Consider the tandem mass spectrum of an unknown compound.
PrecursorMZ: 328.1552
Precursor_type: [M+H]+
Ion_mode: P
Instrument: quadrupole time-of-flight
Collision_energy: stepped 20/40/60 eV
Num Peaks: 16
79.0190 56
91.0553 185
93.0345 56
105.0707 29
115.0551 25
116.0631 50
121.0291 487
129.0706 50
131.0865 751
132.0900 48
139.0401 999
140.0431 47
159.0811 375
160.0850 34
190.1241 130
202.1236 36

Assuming [M+H]+, what neutral mass results? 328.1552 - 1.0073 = 327.1479 Da.
Against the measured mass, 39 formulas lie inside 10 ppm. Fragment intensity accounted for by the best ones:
C12H21N7O2S +0.5 ppm, 99%
C19H21NO4 +2.6 ppm, 96%
C14H22ClN5O2 +5.3 ppm, 99%
C13H22N5O3P +5.8 ppm, 99%
Tied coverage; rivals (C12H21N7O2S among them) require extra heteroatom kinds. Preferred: C19H21NO4, +2.6 ppm, RDBE 10.
Working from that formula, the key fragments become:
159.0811 C11H11O+, loss of C8H11NO3
139.0401 C7H7O3+, loss of C12H15NO
131.0865 C10H11+, loss of C9H11NO4
121.0291 C7H5O2+, loss of C12H17NO2
91.0553 C7H7+, loss of C12H15NO4
Structural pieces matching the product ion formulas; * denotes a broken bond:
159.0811 *C(=O)C1(c2ccccc2C)CC1
139.0401 *Cc1cc(C(=O)O)c(C)o1
131.0865 *C1(c2ccccc2C)CC1
121.0291 *Cc1cc(C(*)=O)c(C)o1
Answer: C19H21NO4, Cc1ccccc1C1(C(=O)N(C)Cc2cc(C(=O)O)c(C)o2)CC1
